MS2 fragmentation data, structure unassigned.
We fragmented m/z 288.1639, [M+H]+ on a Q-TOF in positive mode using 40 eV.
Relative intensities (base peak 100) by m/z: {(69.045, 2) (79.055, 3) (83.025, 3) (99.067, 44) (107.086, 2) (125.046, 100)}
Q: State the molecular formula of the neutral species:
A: C12H19F2N5O
Q: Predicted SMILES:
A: Cn1nncc1NC(=O)NCCC1CCC(F)(F)CC1
Q: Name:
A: 1-[2-(4,4-difluorocyclohexyl)ethyl]-3-(1-methyl-1H-1,2,3-triazol-5-yl)urea
